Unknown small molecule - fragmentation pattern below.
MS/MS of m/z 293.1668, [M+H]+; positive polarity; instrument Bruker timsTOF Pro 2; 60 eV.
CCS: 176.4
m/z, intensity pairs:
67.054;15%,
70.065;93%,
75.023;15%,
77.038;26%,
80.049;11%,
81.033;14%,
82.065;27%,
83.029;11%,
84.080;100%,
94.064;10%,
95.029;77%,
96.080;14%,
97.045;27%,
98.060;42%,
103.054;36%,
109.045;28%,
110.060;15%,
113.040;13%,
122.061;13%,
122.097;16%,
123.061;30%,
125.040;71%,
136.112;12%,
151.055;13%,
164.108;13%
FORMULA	C16H21FN2O2
SMILES	NC1CC(C(=O)N2CCC(Oc3cccc(F)c3)CC2)C1
NAME	(1s,3s)-3-[4-(3-fluorophenoxy)piperidine-1-carbonyl]cyclobutan-1-amine
